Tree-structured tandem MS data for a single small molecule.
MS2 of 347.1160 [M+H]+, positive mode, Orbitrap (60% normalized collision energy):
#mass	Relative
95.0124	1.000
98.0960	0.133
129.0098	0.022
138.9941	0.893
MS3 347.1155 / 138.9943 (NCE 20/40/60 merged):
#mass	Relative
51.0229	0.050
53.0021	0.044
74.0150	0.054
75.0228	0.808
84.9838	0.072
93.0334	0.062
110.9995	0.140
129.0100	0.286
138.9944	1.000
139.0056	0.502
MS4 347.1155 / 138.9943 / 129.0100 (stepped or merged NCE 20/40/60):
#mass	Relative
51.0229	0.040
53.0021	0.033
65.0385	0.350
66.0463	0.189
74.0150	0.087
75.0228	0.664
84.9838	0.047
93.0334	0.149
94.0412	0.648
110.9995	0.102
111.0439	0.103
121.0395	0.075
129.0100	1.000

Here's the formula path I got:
C18H20ClN2O3+, minus C11H16N2O2 gives C7H4ClO+
Formula: C18H19ClN2O3
Smiles: O=C(NCC1CCN(C(=O)c2ccoc2)CC1)c1ccccc1Cl
